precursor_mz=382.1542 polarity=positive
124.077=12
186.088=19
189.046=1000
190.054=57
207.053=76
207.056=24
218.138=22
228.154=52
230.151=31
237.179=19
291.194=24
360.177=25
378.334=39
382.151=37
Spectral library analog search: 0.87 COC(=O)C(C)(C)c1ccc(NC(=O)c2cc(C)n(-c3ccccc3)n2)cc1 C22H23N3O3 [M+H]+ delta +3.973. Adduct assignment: [M+Na]+. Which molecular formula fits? C19H22FN3O3. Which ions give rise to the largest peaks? 207.053 C11H8N2NaO+; 190.054 C10H7FN2O+; 189.046 C10H6FN2O+. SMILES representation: O=C(COC(=O)c1cnn(-c2ccccc2F)c1)NC1CCCCCC1. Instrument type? Bruker timsTOF Pro 2. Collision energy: 40 eV. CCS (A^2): 206.0.
